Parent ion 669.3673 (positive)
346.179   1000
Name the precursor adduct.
[2M+Na]+
Neutral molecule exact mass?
323.1885
Which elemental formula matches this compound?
C21H25NO2
Instrument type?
Bruker timsTOF Pro 2
Collision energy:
60 eV
Collision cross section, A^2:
250.1
